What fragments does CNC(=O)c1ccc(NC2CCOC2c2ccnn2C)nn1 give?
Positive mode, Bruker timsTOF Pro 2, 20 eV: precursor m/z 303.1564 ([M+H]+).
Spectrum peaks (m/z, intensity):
LARGE | 303.157 [C14H19N6O2+],151.087 [C8H11N2O+],285.146 [C14H17N6O+]
MEDIUM | 221.104 [C10H13N4O2+],153.078 [C6H9N4O+],273.147 [C13H17N6O+]
SMALL | 272.116 [C13H14N5O2+],226.102,254.104 [C13H12N5O+],198.104
Collision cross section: 172.6
